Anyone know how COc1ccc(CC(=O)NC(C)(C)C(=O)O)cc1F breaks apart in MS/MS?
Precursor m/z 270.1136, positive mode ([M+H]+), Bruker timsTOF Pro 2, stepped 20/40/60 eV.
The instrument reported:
77.039;9  96.038;8 [C6H5F+]  104.071;30 [C4H10NO2+]  105.034;6  109.046;3 [C7H6F+]  124.033;3 [C7H5FO+]  139.056;100 [C8H8FO+]  224.109;2 [C12H15FNO2+]
